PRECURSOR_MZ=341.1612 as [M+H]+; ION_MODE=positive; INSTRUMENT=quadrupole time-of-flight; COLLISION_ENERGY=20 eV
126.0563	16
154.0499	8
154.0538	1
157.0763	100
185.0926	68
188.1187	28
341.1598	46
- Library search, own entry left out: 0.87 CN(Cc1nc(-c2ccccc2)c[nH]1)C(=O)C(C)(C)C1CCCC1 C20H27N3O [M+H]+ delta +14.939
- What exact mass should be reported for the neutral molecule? 340.1535
- Which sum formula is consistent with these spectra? C18H20N4O3
- Any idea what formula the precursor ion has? C18H21N4O3+
- What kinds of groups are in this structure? amide, imide, benzene ring, pyrazole
- Structure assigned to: 2-(2,5-dioxopyrrolidin-1-yl)-N-methyl-N-[(5-phenyl-1H-pyrazol-3-yl)methyl]propanamide
- Enter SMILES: CC(C(=O)N(C)Cc1cc(-c2ccccc2)[nH]n1)N1C(=O)CCC1=O
